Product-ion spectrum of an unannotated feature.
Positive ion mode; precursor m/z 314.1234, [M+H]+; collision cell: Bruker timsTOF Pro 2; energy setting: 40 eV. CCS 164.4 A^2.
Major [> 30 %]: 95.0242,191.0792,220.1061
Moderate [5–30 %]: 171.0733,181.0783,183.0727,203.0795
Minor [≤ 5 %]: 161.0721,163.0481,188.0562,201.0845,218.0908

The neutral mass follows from [M+H]+ as 314.1234 - 1.0073 = 313.1161 Da.
Of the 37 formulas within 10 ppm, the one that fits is C13H14F3N5O (+3.4 ppm, RDBE 8).
Breaking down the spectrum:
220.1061 C9H13F3N3+, loss of C4H2N2O
203.0795 C9H10F3N2+, loss of C4H5N3O
191.0792 C8H10F3N2+, loss of C5H5N3O
183.0727 C9H9F2N2+, loss of C4H6FN3O
171.0733 C8H9F2N2+, loss of C5H6FN3O
163.0481 C6H6F3N2+, loss of C7H9N3O
161.0721 C9H9N2O+, loss of C4H6F3N3
95.0242 C4H3N2O+, loss of C9H12F3N3
Output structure O=C(c1cc[nH]n1)N1CCCC(c2ncc(C(F)(F)F)[nH]2)C1, formula C13H14F3N5O.
